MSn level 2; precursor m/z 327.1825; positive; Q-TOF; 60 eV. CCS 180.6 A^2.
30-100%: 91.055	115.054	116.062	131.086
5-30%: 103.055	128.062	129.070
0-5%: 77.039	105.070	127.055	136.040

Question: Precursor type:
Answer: [M+H]+
Question: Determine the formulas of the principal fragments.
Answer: 131.086 C10H11+; 129.070 C10H9+; 128.062 C10H8+; 127.055 C10H7+; 116.062 C9H8+; 115.054 C9H7+; 103.055 C8H7+; 91.055 C7H7+
Question: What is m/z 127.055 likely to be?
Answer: C10H7+
Question: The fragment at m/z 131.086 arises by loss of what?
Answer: C8H12N4O2
Question: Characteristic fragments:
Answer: 91.055 = benzyl/tropylium, 77.039 = phenyl
Question: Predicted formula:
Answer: C18H22N4O2
Question: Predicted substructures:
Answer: carboxylic acid, secondary amine, benzene ring
Question: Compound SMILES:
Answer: O=C(O)C1CC(NCc2ccc(C3CC3)cc2)C(n2ccnn2)C1
Question: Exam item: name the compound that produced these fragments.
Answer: (3R,4S)-3-{[(4-cyclopropylphenyl)methyl]amino}-4-(1H-1,2,3-triazol-1-yl)cyclopentane-1-carboxylic acid
